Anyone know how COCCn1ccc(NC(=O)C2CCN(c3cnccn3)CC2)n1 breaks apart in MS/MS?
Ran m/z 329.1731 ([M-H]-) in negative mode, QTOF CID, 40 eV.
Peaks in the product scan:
Ion m/z,INTENSITY,label
81.034,233,C5H5O-
94.041,999,C4H4N3-
108.019,189,C4H2N3O-
108.057,163,C5H6N3-
134.061,33,
140.084,50,C6H10N3O-
148.051,85,C7H6N3O-
162.104,105,C9H12N3-
188.083,110,C10H10N3O-
188.088,45,
271.132,42,C13H15N6O-
